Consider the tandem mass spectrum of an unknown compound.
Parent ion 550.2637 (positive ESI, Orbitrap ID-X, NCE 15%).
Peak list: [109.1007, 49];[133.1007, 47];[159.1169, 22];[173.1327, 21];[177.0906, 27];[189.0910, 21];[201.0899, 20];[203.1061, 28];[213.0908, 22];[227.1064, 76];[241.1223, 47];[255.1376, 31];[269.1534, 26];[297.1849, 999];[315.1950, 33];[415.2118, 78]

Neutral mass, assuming [M+NH4]+: 550.2637 - 18.0338 = 532.2299 Da.
We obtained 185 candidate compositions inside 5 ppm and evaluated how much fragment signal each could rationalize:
C25H34ClFN8S -0.2 ppm, 100%
C24H36Cl2F2N6O +0.6 ppm, 100%
C25H28N10O4 +0.7 ppm, 100%
C29H37FO6S +0.7 ppm, 100%
C28H36O10 -1.8 ppm, 100%
Candidate C28H36O10 preferred (-1.8 ppm, RDBE 11); candidates such as C25H28N10O4 achieve the same coverage only with more heteroatom kinds.
Working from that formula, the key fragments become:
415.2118 C24H31O6+, loss of C4H9NO4
315.1950 C20H27O3+, loss of C8H13NO7
297.1849 C20H25O2+, loss of C8H15NO8
241.1223 C16H17O2+, loss of C12H23NO8
227.1064 C15H15O2+, loss of C13H25NO8
133.1007 C10H13+, loss of C18H27NO10
109.1007 C8H13+, loss of C20H27NO10
Structural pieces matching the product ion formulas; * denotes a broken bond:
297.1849 *CC1(C)C(*)CCC2(C)C(C=CC3=CCOC3=O)C(=C)CCC12
241.1223 *CCC1(C)C(*)CCC(=C)C1C=CC1=CCOC1=O
227.1064 *CC1(C)C(*)CCC(=C)C1C=CC1=CCOC1=O
What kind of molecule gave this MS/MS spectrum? Prenol lipids / Terpene lactones
The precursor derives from Dehydroandrographolide succinate (C28H36O10), SMILES C=C1CCC2C(C)(COC(=O)CCC(=O)O)C(OC(=O)CCC(=O)O)CCC2(C)C1C=CC1=CCOC1=O.
